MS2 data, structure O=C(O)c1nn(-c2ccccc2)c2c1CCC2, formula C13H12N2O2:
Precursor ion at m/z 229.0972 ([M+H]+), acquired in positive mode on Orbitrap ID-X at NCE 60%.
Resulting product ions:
m/z;rel_int;Ion
229.097;33;C13H13N2O2+
211.087;8;C13H11N2O+
156.081;8;
155.060;27;C10H7N2+
143.073;21;
128.049;14;
117.057;100;
115.054;9;
105.045;16;C6H5N2+
95.049;69;
77.038;17;C6H5+
53.038;15;
